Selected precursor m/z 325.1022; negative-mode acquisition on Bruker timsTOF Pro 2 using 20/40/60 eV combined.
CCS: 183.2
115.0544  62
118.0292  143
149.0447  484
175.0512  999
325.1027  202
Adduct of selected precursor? [M-H]-
From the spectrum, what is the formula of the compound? C18H18N2O2S
What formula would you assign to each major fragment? 175.0512 C9H7N2O2-, 149.0447 C9H9S-, 118.0292 C7H4NO-
Connectivity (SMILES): CNC(=O)c1cccc(NC(=O)C2SCCc3ccccc32)c1
